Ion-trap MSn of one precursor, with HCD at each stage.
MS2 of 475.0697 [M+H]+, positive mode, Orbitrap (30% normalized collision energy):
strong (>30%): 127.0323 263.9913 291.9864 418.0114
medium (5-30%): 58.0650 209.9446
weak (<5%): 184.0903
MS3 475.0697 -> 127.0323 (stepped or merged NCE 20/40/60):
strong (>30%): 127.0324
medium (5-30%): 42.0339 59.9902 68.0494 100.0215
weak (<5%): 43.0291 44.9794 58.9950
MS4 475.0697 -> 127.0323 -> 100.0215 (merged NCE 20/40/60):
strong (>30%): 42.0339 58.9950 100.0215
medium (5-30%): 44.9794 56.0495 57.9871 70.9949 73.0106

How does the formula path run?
C18H24ClN4O3S3+ -(C13H17ClN2O3S2)-> C5H7N2S+ -(CHN)-> C4H6NS+
{"formula": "C18H23ClN4O3S3", "class": "Piperidinecarboxylic acids and derivatives", "smiles": "CCN1CCc2nc(NC(=O)C3CCN(S(=O)(=O)c4ccc(Cl)s4)CC3)sc2C1"}
